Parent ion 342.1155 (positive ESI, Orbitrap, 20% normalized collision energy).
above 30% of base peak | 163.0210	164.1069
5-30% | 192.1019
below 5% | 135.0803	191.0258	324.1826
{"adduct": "[M+H]+", "formula": "C19H19NO3S", "groups": "amide; benzene ring; furan; thiophene", "smiles": "c1(CNC(=O)Cc2ccc(OCC)cc2)cc(-c2ccco2)cs1"}
